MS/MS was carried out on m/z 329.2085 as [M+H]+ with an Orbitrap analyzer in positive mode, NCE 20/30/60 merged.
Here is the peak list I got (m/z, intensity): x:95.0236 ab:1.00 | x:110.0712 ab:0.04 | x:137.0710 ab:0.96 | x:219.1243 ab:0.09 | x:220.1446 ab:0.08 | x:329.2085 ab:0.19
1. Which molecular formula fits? C17H24N6O
2. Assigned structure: CC(C)n1cc(C(=O)N2CCC(N(C)c3cccnn3)CC2)cn1
